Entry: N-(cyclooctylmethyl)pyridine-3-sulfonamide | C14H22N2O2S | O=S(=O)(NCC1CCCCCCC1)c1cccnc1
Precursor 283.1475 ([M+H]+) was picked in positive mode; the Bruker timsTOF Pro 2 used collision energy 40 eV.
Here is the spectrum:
159.023:100 79.042:20 96.045:15 81.070:9 80.050:9 140.144:8 161.020:6 144.012:5
